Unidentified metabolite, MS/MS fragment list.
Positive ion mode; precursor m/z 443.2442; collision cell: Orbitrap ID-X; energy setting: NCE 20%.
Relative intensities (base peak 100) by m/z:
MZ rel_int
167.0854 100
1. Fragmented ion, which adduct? [M+H]+
2. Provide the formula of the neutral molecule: C27H30N4O2
3. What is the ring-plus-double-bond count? 15
4. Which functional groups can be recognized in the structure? amide; tertiary amine; benzene ring; piperazine; pyrimidine
5. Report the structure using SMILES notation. O=C(c1cc(C2CCOCC2)ncn1)N1CCN(C(c2ccccc2)c2ccccc2)CC1
